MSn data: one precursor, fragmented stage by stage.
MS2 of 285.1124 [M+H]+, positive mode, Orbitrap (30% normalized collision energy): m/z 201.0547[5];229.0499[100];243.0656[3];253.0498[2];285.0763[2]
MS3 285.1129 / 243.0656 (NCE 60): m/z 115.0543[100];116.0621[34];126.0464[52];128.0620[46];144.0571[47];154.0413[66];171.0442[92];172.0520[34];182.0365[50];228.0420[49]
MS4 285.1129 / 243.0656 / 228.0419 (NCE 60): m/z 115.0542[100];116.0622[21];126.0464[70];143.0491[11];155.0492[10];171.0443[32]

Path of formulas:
C17H17O4+, minus C3H6 gives C14H11O4+, minus CH3 gives C13H8O4+
{"formula": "C17H16O4", "class": "Furanocoumarins", "smiles": "c1cc2c(OC)c3ccc(=O)oc3c(CC=C(C)C)c2o1", "name": "Swietenocoumarin B"}
